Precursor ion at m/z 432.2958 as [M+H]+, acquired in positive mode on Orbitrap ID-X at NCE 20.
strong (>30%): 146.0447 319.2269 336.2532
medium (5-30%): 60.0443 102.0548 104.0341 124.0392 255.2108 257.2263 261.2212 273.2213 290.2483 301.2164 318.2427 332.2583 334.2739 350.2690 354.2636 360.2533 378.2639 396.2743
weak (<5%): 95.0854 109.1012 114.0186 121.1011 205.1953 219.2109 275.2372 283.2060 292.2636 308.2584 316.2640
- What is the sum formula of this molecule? C22H41NO7
- SMILES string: CCCCCCC(O)CCCCCCC=CC(O)C(OC(C)=O)C(O)C(N)C(=O)O
- What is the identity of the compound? Fumifungin
- Known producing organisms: Aspergillus fumigatus
